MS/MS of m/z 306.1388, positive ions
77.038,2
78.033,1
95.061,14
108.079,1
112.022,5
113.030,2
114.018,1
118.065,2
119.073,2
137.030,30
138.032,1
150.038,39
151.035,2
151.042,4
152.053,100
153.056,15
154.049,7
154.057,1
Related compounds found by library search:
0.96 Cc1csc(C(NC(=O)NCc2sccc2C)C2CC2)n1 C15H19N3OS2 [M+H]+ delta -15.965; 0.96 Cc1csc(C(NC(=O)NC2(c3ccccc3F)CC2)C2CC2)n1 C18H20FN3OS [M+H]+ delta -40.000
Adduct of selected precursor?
[M+H]+
Give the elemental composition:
C14H19N5OS
Report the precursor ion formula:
C14H20N5OS+
Contained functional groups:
urea; pyrazole; thiazole
What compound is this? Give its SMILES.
Cc1csc(C(NC(=O)NCc2c[nH]nc2C)C2CC2)n1
Which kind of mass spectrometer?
Bruker timsTOF Pro 2
Which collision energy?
40 eV
Collision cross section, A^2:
170.6
